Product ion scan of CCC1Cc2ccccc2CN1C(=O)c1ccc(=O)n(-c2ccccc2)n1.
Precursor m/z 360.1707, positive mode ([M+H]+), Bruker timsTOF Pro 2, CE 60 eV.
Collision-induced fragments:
77.0392 [633] C6H5+ / 91.0549 [531] C7H7+ / 105.0705 [412] C8H9+ / 115.0549 [1000] C9H7+ / 117.0699 [616] C9H9+ / 129.0704 [207] C10H9+ / 130.0784 [306] C10H10+
Ion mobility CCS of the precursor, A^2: 191.0
